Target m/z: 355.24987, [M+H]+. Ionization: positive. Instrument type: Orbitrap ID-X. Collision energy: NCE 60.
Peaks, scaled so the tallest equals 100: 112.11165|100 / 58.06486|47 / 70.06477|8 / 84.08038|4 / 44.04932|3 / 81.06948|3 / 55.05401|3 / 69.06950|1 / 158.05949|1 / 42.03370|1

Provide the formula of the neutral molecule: C21H30N4O. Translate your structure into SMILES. Cc1ccc2[nH]c(C(=O)N3CCN(CC4CCCCN4C)CC3)cc2c1.
